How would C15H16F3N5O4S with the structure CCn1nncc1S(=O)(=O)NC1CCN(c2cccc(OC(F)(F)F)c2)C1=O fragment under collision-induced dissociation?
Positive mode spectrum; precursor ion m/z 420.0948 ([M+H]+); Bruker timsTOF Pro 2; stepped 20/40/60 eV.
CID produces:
large: 190.0480 [C8H7F3NO+]; 307.0365 [C11H10F3N2O3S+]; 420.0954 [C15H17F3N5O4S+]
medium: 96.0563; 103.9805 [C2H2NO2S+]; 132.0119; 158.0612; 188.0323 [C8H5F3NO+]; 228.0634 [C11H9F3NO+]; 244.0585 [C11H9F3NO2+]; 244.0821; 273.0858
